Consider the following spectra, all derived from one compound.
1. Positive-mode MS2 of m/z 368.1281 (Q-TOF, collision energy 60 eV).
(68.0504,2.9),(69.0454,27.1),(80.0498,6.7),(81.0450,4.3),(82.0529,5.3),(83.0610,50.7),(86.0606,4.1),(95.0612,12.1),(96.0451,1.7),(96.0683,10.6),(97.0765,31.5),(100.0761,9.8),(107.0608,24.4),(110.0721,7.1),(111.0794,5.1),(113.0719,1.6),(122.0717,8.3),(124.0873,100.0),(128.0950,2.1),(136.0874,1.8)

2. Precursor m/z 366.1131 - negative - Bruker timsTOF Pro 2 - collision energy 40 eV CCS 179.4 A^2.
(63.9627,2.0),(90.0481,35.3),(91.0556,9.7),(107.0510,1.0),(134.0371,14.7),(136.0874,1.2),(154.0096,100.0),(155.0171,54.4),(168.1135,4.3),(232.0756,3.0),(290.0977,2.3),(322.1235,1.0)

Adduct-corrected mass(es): 367.1208 from 368.1281 as [M+H]+; 367.1204 from 366.1131 as [M-H]-.
Formula: C16H21N3O5S
Fragments: from the [M-H]- precursor, 168.1135 C8H14N3O-, 155.0171 C7H7O2S-, 154.0096 C5H4N3OS-, 91.0556 C7H7-, 90.0481 C7H6-
Smiles: COCCn1nc(C)c(NS(=O)(=O)c2ccc(C(=O)O)cc2C)c1C
